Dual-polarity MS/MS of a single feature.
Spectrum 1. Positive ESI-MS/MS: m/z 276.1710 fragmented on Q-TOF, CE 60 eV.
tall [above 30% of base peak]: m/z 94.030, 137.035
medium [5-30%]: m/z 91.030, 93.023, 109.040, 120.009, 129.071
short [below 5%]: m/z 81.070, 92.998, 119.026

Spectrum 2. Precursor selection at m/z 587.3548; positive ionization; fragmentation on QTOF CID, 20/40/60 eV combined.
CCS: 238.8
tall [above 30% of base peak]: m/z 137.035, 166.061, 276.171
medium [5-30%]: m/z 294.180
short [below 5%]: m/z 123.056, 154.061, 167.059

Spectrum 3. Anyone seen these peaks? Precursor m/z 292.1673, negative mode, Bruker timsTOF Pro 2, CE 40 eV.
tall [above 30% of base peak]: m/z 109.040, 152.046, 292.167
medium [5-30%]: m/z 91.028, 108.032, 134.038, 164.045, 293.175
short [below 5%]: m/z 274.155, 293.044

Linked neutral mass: 293.1743 from 276.1710 as [M+H-H2O]+; 293.1738 from 587.3548 as [2M+H]+; 293.1746 from 292.1673 as [M-H]-
FORMULA: C15H23N3O3
FRAGMENTS: from the [M+H-H2O]+ precursor, 137.035 C6H5N2O2+; 120.009 C6H2NO2+; 109.040 C5H5N2O+; 94.030 C5H4NO+; 91.030 C5H3N2+
SMILES: CC(C)(CNC(=O)c1cc(C(N)=O)c[nH]1)C1(O)CCCC1
